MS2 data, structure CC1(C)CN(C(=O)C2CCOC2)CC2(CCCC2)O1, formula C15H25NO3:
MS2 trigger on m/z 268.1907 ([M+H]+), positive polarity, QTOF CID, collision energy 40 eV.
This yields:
170.1546 7 C10H20NO+
152.1443 100 C10H18N+
99.0447 15 C5H7O2+
96.0817 12 C6H10N+
84.0811 12 C5H10N+
81.0703 71 C6H9+
79.0547 28 C6H7+
77.0393 6 C6H5+
72.0812 45 C4H10N+
71.0494 10 C4H7O+
CCS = 161.6
